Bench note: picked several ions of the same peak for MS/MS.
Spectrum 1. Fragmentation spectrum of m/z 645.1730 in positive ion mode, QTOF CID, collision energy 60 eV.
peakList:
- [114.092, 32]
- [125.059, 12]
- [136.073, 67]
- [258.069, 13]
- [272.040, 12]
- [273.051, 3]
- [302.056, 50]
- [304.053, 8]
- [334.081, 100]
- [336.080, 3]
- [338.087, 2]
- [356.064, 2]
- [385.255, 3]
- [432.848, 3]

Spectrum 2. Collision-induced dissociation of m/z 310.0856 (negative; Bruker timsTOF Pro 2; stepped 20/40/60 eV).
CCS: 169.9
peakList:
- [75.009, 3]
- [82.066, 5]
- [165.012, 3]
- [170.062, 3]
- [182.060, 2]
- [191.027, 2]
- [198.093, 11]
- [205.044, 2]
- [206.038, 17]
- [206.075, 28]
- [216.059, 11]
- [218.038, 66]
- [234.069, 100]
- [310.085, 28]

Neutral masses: 311.0919 from 645.1730 as [2M+Na]+, 311.0929 from 310.0856 as [M-H]-.
- Assigned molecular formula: C15H18ClNO4
- Dominant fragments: from the [M-H]- precursor, 234.069 C13H13ClNO-, 218.038 C12H9ClNO-, 206.075 C12H13ClN-, 206.038 C11H9ClNO-, 198.093 C13H12NO-
- Suggested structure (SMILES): COCC1(C(=O)O)CCCN1C(=O)c1cccc(Cl)c1C
